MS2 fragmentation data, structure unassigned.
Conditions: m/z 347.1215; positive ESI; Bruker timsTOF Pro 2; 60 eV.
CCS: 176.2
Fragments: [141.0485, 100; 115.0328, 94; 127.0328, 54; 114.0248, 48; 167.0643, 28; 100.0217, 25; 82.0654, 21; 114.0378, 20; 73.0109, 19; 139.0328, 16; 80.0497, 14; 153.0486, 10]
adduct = [M+H]+
formula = C13H22N4O3S2
name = 3-{2-[4-(4-methyl-1,3-thiazol-2-yl)piperazin-1-yl]ethanesulfonyl}propanamide
smiles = Cc1csc(N2CCN(CCS(=O)(=O)CCC(N)=O)CC2)n1
